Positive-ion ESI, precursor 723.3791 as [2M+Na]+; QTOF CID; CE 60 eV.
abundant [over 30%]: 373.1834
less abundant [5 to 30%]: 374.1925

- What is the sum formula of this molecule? C17H26N4O4
